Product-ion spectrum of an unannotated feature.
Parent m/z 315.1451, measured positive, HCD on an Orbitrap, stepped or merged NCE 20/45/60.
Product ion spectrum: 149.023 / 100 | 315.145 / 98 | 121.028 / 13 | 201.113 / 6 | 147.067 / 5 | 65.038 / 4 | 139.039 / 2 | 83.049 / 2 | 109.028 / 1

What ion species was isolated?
[M+H]+
Formula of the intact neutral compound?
C16H18N4O3
What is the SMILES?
CC(C)c1nnc2n1CCN(C(=O)c1ccc3c(c1)OCO3)C2
Name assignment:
7-(2H-1,3-BENZODIOXOLE-5-CARBONYL)-3-(PROPAN-2-YL)-5H,6H,7H,8H-[1,2,4]TRIAZOLO[4,3-A]PYRAZINE
